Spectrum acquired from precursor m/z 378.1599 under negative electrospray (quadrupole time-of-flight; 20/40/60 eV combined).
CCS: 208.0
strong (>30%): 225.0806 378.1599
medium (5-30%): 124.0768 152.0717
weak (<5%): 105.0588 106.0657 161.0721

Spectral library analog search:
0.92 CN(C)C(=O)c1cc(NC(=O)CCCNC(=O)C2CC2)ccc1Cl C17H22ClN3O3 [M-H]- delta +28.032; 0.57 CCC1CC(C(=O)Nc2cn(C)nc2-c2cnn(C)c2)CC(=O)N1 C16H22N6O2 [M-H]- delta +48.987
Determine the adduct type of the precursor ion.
[M-H]-
Chemical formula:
C19H26ClN3O3
Formula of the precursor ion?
C19H25ClN3O3-
Which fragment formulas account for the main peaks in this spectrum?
225.0806 C11H14ClN2O-; 152.0717 C8H10NO2-; 124.0768 C7H10NO-
Structure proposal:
O=C(CCCNC(=O)C1CC1)Nc1ccc(Cl)c(CN2CCOCC2)c1
